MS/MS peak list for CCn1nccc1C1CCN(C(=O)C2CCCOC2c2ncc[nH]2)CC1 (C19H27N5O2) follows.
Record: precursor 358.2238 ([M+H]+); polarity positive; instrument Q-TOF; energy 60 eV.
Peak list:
81.045	46	C4H5N2+
92.050	24	C6H6N+
95.025	15	C4H3N2O+
95.061	16	C5H7N2+
105.045	18	C6H5N2+
106.053	20	C6H6N2+
107.061	64	C6H7N2+
109.076	52	C6H9N2+
111.044	53	C6H7O2+
119.061	25	C7H7N2+
121.076	25	C7H9N2+
123.056	13	C6H7N2O+
132.069	16	C8H8N2+
133.040	20	C7H5N2O+
133.076	100	C8H9N2+
135.092	56	C8H11N2+
151.051	16	C7H7N2O2+
161.071	24	C9H9N2O+
163.123	16	C10H15N2+
179.082	35	C9H11N2O2+
